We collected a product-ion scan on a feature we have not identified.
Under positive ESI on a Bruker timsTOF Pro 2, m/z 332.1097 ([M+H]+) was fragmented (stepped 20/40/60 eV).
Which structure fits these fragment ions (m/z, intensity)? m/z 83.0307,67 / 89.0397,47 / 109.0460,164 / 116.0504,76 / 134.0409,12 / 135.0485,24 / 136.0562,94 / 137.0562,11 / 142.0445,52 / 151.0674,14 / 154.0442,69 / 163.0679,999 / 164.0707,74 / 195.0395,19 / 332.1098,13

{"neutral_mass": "331.1015", "diagnostic_ions": "109.0460 = fluorobenzyl", "formula": "C14H14FN7S", "smiles": "n1nc(CSc2nncn2C2CC2)n(-c2cc(C)ccc2F)n1"}
